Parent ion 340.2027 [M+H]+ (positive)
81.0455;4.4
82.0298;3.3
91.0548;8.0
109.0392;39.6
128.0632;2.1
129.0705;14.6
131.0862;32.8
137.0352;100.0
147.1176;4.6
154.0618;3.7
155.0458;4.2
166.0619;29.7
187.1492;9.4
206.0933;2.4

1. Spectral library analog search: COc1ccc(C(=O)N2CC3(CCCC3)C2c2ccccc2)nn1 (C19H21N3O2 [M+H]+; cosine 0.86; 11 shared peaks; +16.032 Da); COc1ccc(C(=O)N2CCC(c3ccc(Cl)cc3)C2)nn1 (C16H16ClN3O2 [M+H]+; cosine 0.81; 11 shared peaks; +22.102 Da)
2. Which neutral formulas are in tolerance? C20H25N3O2 (+2.2 ppm), C15H26ClN7 (+4.7 ppm), C17H26F5N (-9.2 ppm), C18H24F3N3 (+9.4 ppm), C25H25N (-9.7 ppm); 29 CHNOPSFCl formulas within 10 ppm
3. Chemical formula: C20H25N3O2
4. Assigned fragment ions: 137.0352 C6H5N2O2+; 131.0862 C10H11+; 109.0392 C5H5N2O+
5. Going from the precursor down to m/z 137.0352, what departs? C14H21N
6. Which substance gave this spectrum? 3-[2-(4-tert-butylphenyl)pyrrolidine-1-carbonyl]-6-methoxypyridazine
7. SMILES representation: COc1ccc(C(=O)N2CCCC2c2ccc(C(C)(C)C)cc2)nn1
8. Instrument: Bruker timsTOF Pro 2
9. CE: 40 eV
10. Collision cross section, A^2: 182.5
